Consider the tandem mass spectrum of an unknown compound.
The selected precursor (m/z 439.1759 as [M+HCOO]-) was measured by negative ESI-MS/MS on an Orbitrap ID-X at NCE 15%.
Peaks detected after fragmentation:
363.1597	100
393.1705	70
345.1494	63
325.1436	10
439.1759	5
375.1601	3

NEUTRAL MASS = 394.1792
PRECURSOR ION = C22H28FO8-
FORMULA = C21H27FO6
CLASS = Lipids and lipid-like molecules > Steroids and steroid derivatives > Hydroxysteroids
GROUPS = ketone, alcohol, steroid-type tetracycle
SMILES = CC12C=CC(=O)C=C1CCC1C3CC(O)C(O)(C(=O)CO)C3(C)CC(O)C12F
NAME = triamcinolone
